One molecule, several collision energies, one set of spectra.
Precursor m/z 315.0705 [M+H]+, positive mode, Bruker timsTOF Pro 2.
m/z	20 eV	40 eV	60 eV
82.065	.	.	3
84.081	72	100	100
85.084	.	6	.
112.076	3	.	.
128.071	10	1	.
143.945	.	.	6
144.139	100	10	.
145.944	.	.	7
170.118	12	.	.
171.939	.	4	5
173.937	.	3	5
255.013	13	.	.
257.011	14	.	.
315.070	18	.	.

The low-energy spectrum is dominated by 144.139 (C8H18NO+), the high-energy spectrum by 84.081 (C5H10N+).
1. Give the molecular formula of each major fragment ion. 255.013 C10H12BrN2O+; 170.118 C9H16NO2+; 144.139 C8H18NO+; 84.081 C5H10N+
2. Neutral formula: C13H19BrN2O2
3. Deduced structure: CCCOC1CCCN(C(=O)c2cc(Br)c[nH]2)C1
